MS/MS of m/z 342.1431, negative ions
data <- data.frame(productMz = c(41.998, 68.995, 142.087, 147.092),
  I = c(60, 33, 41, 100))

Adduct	[M-H]-
Formula	C16H20F3N3O2
Precursor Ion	C16H19F3N3O2-
Fragments	68.995 CF3-, 41.998 CNO-
Diagnostic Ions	41.998 = cyanate
Name	N-(5-cyclobutylpyridin-2-yl)-4-hydroxy-4-(trifluoromethyl)piperidine-1-carboxamide
Smiles	O=C(Nc1ccc(C2CCC2)cn1)N1CCC(O)(C(F)(F)F)CC1
Instrument	Orbitrap ID-X
Collision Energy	NCE 30
